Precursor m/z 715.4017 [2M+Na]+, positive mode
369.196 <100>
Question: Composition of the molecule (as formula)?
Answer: C20H27FN2O2
Question: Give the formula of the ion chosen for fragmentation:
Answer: C40H54F2N4NaO4+
Question: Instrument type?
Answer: Bruker timsTOF Pro 2
Question: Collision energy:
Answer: 40 eV
Question: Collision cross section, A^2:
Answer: 264.6
